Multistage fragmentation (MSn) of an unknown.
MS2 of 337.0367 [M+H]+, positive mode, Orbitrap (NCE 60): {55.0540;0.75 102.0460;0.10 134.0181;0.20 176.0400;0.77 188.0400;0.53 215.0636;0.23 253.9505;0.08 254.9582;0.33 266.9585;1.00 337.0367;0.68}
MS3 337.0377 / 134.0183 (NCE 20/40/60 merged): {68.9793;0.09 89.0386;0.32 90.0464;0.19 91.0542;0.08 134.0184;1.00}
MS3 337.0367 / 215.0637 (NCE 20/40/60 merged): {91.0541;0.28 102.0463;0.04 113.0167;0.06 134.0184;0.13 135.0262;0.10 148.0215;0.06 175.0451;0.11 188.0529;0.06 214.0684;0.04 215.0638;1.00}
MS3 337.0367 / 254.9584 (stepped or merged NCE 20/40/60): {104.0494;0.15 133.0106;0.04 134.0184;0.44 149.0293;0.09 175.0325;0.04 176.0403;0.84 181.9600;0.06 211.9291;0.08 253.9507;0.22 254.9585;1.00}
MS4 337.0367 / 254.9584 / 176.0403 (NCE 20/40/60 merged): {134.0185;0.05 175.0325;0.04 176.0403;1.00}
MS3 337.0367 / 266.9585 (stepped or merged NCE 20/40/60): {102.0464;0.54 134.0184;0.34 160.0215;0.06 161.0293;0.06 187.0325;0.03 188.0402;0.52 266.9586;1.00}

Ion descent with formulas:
C15H18BrN2S+, minus C3H7Br gives C12H11N2S+
C15H18BrN2S+, minus C6H10 gives C9H8BrN2S+, minus Br gives C9H8N2S+
C15H18BrN2S+, minus C5H10 gives C10H8BrN2S+
Question: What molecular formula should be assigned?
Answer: C15H17BrN2S
Question: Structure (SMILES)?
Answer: n1c(-c2ccc(Br)cc2)csc1N1CCCCCC1
